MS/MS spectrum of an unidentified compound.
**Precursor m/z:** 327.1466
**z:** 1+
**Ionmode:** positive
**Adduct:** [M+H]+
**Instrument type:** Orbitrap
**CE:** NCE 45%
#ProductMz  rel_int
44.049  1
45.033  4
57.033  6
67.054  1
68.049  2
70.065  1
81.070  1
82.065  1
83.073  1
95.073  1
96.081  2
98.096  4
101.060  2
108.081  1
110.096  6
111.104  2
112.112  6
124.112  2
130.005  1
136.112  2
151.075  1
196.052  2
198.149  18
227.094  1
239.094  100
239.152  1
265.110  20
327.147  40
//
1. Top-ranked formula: C16H23ClN2O3
2. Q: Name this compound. 3-chloro-4-({1-[(1,4-dioxan-2-yl)methyl]piperidin-4-yl}methoxy)pyridine
3. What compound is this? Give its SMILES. Clc1cnccc1OCC1CCN(CC2COCCO2)CC1
